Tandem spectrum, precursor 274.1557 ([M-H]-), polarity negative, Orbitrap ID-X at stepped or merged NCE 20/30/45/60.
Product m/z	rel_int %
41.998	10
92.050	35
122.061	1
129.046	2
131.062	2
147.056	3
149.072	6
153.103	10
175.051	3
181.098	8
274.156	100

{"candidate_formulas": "C15H21N3O2 (-1.5 ppm), C10H22ClN7 (+1.7 ppm), C8H21N9S (-3.9 ppm); 5 CHNOPSFCl formulas within 5 ppm", "formula": "C15H21N3O2", "fragments": "181.098 C9H13N2O2-; 175.051 C9H7N2O2-; 153.103 C8H13N2O-; 149.072 C8H9N2O-; 147.056 C8H7N2O-; 92.050 C6H6N-; 41.998 CNO-", "smiles": "Cc1ncccc1C(=O)NCC(=O)NC1CCCCC1"}
